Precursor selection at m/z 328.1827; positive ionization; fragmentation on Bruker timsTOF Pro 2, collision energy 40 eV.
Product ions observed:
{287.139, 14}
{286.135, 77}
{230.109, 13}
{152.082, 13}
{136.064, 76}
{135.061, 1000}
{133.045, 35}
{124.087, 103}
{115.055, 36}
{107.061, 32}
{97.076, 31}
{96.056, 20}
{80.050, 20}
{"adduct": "[M+H]+", "formula": "C19H22FN3O", "smiles": "CC(C)n1ncc(NC(=O)C2CCc3cc(F)ccc32)c1C1CC1", "name": "N-[5-cyclopropyl-1-(propan-2-yl)-1H-pyrazol-4-yl]-5-fluoro-2,3-dihydro-1H-indene-1-carboxamide"}
